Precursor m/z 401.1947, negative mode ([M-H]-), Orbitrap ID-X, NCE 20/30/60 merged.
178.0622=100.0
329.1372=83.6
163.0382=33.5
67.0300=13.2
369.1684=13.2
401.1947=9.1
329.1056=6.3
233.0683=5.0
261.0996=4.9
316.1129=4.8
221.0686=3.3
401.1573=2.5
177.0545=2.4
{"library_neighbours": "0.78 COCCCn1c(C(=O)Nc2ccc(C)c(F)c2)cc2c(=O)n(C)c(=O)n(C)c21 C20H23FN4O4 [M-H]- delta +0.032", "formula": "C19H26N6O4", "smiles": "C(CCNC(=O)c1cc2c(=O)n(C)c(=O)n(C)c2n1CCCOC)n1ccnc1"}
